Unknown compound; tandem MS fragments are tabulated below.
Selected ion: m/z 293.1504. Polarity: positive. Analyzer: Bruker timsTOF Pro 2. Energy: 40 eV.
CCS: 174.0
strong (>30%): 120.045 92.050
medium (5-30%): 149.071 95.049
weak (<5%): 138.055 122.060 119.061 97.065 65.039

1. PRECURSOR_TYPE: [M+H]+
2. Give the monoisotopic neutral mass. 292.1423
3. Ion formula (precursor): C15H21N2O4+
4. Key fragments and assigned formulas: 149.071 C8H9N2O+, 120.045 C7H6NO+, 95.049 C6H7O+, 92.050 C6H6N+
5. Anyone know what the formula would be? C15H20N2O4
6. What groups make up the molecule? carboxylic acid, amide, pyridine
7. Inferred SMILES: O=C(NCC(C(=O)O)C1CCOCC1)c1cnccc1C
8. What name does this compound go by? 3-[(4-methylpyridin-3-yl)formamido]-2-(oxan-4-yl)propanoic acid
